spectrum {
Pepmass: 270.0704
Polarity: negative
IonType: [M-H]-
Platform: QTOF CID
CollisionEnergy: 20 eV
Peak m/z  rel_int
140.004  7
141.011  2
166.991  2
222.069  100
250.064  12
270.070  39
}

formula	C13H15ClFNO2
fragments	250.064 C13H13ClNO2-; 222.069 C12H13ClNO-
neutral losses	FH (hydrogen fluoride) to 250.064
smiles	O=C(O)C1CCCCN1Cc1ccc(Cl)cc1F
name	1-[(4-chloro-2-fluorophenyl)methyl]piperidine-2-carboxylic acid
